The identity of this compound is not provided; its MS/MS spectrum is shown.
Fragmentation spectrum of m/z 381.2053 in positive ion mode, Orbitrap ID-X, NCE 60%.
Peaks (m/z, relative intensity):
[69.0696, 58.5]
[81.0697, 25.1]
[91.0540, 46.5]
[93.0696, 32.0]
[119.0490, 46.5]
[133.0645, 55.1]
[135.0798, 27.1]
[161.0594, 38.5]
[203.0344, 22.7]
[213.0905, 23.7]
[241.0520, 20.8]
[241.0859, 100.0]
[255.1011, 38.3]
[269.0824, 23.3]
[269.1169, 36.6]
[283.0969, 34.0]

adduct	[M+H]+
neutral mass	380.1988
precursor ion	C24H29O4+
formula	C24H28O4
groups	phenol, benzene ring
name	Clausarin
smiles	C=CC(C)(C)c1cc2c(O)c3c(c(C(C)(C)C=C)c2oc1=O)OC(C)(C)C=C3
